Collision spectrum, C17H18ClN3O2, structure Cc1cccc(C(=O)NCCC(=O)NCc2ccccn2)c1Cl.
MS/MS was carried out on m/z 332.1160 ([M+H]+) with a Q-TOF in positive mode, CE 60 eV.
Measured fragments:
    65.0388 | 26
    89.0389 | 242 "C7H5+"
    90.0463 | 79 "C7H6+"
    92.0498 | 530 "C6H6N+"
    98.9999 | 100
    109.0764 | 96 "C6H9N2+"
    125.0158 | 1000 "C7H6Cl+"
    153.0108 | 948 "C8H6ClO+"
Collision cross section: 173.5
